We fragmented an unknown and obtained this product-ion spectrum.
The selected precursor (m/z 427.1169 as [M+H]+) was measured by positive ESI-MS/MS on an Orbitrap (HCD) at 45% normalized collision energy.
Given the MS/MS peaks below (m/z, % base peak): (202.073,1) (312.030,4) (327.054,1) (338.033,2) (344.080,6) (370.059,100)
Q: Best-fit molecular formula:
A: C21H19ClN4O4
Q: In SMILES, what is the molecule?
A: COc1cc2nccc(Oc3ccc(NC(=O)NC4CC4)c(Cl)c3)c2cc1C(N)=O
Q: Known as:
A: Lenvatinib
